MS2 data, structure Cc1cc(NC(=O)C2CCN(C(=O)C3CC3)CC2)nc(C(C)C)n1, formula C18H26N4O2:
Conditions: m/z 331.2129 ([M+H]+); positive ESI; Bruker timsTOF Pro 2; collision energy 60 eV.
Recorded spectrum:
mz,intensity
83.061,144
84.081,174
94.066,41
109.064,102
112.076,160
136.088,533
137.095,587
152.119,999
